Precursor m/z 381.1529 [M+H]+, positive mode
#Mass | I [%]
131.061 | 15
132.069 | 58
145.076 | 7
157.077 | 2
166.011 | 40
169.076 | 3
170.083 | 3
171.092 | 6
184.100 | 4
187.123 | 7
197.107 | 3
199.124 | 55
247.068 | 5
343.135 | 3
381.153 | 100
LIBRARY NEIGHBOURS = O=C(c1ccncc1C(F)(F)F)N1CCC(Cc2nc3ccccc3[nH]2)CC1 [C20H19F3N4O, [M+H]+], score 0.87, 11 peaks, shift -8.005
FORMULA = C21H18F2N4O
SMILES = N#Cc1cc(F)c(C(=O)N2CCC(Cc3nc4ccccc4[nH]3)CC2)c(F)c1
INSTRUMENT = Bruker timsTOF Pro 2
COLLISION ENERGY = 40 eV
CCS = 190.2
